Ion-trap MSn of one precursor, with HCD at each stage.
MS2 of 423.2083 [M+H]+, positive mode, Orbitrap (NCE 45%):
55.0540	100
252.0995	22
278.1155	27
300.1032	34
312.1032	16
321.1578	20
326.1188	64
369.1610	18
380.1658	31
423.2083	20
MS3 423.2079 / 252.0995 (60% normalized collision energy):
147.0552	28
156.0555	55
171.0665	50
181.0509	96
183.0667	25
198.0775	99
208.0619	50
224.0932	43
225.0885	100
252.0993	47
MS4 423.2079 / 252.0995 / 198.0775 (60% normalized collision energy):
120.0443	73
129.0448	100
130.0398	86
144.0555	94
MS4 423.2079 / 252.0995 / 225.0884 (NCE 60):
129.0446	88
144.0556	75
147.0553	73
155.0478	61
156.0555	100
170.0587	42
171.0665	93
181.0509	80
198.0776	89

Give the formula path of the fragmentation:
C21H27N8S+, minus C9H17NS gives C12H10N7+, minus C2H2N2 gives C10H8N5+
C21H27N8S+, minus C9H17NS gives C12H10N7+, minus CHN gives C11H9N6+
FORMULA: C21H26N8S
SMILES: CSc1ccccc1Nc1nc(N2CCNCC2)nc2c(NCC3CC3)ncnc12
NAME: KHK-IN-1
